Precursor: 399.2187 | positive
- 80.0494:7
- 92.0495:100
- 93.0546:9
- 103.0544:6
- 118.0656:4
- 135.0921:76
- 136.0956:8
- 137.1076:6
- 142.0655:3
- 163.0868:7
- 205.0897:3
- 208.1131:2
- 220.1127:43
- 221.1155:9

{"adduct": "[M+H]+", "candidate_formulas": "C25H26N4O (+1.9 ppm), C16H33Cl2FN6 (-3.4 ppm), C14H32Cl2N8O (+9.6 ppm); 69 CHNOPSFCl formulas within 10 ppm", "formula": "C25H26N4O", "fragments": "220.1127 C16H14N+; 163.0868 C9H11N2O+; 137.1076 C8H13N2+; 135.0921 C8H11N2+; 118.0656 C8H8N+; 103.0544 C8H7+; 92.0495 C6H6N+; 80.0494 C5H6N+", "smiles": "c1(C(CNC(=O)N(CC)Cc2ccncc2)c2c[nH]c3ccccc23)ccccc1", "instrument": "Bruker timsTOF Pro 2", "collision_energy": "40 eV", "ccs": "196.4"}
